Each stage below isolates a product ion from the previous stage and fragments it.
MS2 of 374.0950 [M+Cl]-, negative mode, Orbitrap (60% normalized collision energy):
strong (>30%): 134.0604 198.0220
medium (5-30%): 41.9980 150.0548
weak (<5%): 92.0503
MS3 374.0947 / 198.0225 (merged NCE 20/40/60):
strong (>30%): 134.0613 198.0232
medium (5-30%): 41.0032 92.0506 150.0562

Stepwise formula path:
C15H21ClN3O4S-, minus C7H13ClN2O gives C8H8NO3S-
Which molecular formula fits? C15H21N3O4S. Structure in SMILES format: CC(=O)Nc1ccc(S(=O)(=O)NNC(=O)C2CCCCC2)cc1. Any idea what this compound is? N-(4-{[2-(cyclohexylcarbonyl)hydrazino]sulfonyl}phenyl)acetamide.
